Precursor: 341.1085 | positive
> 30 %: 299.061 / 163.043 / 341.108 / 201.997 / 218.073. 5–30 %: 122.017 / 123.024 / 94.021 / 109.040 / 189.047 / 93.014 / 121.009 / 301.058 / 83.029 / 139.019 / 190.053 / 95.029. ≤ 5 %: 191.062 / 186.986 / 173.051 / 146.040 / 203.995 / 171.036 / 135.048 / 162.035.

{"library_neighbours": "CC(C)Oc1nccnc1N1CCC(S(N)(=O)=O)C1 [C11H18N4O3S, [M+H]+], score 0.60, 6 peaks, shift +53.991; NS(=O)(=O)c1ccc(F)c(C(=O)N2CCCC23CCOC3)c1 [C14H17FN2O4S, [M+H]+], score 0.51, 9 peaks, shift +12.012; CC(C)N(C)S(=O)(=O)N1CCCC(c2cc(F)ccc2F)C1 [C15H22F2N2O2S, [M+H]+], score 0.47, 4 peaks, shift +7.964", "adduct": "[M+H]+", "formula": "C14H17FN4O3S", "neutral_losses": "C3H6 (propene) to 299.061", "smiles": "CC(C)NS(=O)(=O)c1ccc(F)c(C(=O)Nc2cnn(C)c2)c1", "instrument": "Bruker timsTOF Pro 2", "collision_energy": "stepped 20/40/60 eV", "ccs": "189.8"}
